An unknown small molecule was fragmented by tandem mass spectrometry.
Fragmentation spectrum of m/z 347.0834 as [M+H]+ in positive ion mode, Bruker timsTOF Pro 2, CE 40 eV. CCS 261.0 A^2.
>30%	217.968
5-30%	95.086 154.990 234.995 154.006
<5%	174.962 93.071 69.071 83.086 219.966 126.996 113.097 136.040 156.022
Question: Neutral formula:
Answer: C14H19ClN2O4S
Question: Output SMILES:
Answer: CC1(C)CC(NC(=O)c2ccc(S(N)(=O)=O)c(Cl)c2)CCO1
